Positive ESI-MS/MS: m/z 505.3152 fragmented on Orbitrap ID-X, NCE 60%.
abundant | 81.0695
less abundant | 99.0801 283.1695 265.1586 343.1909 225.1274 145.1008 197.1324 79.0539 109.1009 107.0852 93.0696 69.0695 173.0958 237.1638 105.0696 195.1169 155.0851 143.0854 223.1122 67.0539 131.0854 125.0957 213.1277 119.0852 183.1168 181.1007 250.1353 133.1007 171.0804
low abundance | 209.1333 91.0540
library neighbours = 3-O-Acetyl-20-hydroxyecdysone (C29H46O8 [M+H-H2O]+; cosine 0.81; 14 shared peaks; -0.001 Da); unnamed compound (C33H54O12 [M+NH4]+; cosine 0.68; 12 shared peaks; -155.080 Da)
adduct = [M+H-H2O]+
neutral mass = 522.3193
candidate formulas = C30H47FO4S (+1.1 ppm), C29H46O8 (-1.5 ppm), C31H40F2N4O (+2.8 ppm), C26H47FO9 (-3.7 ppm); 69 CHNOPSFCl formulas within 5 ppm
formula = C29H46O8
np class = Terpenoids; Steroids; Ecdysteroids
smiles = C12CCC3(C)C(C(C)(O)C(O)CCC(C)(C)O)CCC3(O)C1=CC(=O)C1CC(O)C(OC(C)=O)CC12C
name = 2-O-Acetyl-20-hydroxyecdysone
reported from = Rhaponticum carthamoides
